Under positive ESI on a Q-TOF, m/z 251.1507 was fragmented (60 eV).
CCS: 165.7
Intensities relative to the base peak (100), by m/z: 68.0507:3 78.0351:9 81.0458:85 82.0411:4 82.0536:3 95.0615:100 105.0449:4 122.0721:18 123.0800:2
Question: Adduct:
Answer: [M+H]+
Question: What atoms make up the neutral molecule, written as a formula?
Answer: C12H18N4O2
Question: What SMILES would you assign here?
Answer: CNc1nc(C)cc(C(=O)NC2(C)CCOC2)n1
